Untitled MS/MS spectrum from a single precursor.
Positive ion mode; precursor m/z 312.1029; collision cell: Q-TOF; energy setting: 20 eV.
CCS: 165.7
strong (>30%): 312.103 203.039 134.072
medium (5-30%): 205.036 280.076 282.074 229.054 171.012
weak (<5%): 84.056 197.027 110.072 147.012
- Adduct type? [M+H]+
- Observed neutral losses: CH4O (methanol) to 280.076
- Deduce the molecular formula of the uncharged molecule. C13H15ClFN5O
- List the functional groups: methoxy, pyridine, pyrrolidine, aryl fluoride, aryl chloride
- Best-matching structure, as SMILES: COC1CC(c2nc(C)n[nH]2)N(c2ncc(Cl)cc2F)C1
